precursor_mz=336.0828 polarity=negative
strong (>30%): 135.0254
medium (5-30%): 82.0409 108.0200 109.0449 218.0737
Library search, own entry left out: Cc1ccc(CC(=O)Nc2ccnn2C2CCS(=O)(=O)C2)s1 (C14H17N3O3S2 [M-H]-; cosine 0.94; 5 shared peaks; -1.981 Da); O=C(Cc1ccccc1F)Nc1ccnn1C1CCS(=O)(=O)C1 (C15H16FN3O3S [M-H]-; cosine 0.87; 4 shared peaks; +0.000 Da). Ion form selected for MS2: [M-H]-. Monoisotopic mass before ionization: 337.0896. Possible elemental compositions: C15H16FN3O3S (+1.3 ppm), C11H15F3N5O2P (-4.4 ppm), C15H19N3O2S2 (-5.3 ppm), C23H15NS (-7.3 ppm), C15H13F2N3O4 (+7.9 ppm); 82 CHNOPSFCl formulas within 10 ppm. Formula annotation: C15H16FN3O3S. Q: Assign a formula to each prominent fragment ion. 218.0737 C11H9FN3O-; 135.0254 C8H4FO-; 108.0200 C4H2N3O-; 82.0409 C3H4N3-. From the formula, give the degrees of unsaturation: 9. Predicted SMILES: O=C(Cc1cccc(F)c1)Nc1ccnn1C1CCS(=O)(=O)C1. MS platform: Bruker timsTOF Pro 2. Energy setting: 40 eV. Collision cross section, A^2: 184.2.
